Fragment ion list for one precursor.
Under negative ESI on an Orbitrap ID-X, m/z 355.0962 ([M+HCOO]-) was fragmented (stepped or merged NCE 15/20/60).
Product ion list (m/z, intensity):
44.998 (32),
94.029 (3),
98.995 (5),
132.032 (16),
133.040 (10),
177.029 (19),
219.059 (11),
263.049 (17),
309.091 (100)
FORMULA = C14H18N2O4S
SMILES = CCOC(=O)CNC(=O)c1ccnc(OC2CCSC2)c1
